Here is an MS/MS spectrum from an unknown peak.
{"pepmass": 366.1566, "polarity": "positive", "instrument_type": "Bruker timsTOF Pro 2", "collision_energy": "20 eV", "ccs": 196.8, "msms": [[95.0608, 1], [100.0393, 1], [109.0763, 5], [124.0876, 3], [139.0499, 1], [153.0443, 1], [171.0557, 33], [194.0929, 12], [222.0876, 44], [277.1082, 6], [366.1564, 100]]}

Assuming [M+H]+, what neutral mass results? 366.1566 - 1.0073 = 365.1493 Da.
My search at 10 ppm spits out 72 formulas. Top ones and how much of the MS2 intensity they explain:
C19H19N5O3 +1.5 ppm, 100%
C17H24N3O4P -3.1 ppm, 100%
C18H24ClN3O3 -3.5 ppm, 99%
C14H20ClN9O +3.8 ppm, 100%
C13H20N9O2P +4.3 ppm, 100%
Equal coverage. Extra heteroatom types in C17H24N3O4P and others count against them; C19H19N5O3 stands (+1.5 ppm, RDBE 13).
Product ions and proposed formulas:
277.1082 C16H13N4O+, loss of C3H7NO2
222.0876 C10H12N3O3+, loss of C9H8N2
194.0929 C9H12N3O2+, loss of C10H8N2O
171.0557 C10H7N2O+, loss of C9H13N3O2
124.0876 C6H10N3+, loss of C13H10N2O3
109.0763 C6H9N2+, loss of C13H11N3O3
Verdict: CN1C(=O)COC(C(=O)N2CCc3c(C#N)cccc32)C1c1cnn(C)c1 (formula C19H19N5O3).
